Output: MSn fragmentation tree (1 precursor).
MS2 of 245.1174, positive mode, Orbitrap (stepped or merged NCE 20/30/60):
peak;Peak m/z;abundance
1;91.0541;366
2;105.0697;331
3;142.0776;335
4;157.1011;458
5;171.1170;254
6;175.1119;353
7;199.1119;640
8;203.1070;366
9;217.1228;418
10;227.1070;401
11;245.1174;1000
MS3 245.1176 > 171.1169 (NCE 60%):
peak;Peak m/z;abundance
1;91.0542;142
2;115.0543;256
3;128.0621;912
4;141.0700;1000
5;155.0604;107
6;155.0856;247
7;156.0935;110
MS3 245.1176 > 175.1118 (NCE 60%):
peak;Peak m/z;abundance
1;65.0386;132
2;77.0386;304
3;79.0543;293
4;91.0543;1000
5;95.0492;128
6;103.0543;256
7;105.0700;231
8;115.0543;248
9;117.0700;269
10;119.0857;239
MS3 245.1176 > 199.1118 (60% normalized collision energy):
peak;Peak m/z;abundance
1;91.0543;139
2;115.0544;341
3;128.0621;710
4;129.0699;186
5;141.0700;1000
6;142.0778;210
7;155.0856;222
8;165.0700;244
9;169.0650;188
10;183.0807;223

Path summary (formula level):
C15H17O3+ -(C2H2O3)-> C13H15+
C15H17O3+ -(C3H2O2)-> C12H15O+
C15H17O3+ -(CH2O2)-> C14H15O+
{"adduct": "[M+H-H2O]+", "formula": "C15H18O4", "np_class": "Terpenoids > Sesquiterpenoids", "smiles": "C=C1C(=O)OC2C1CCC(C)=C1CCC(=O)OC12C", "name": "Psilostachyin B"}
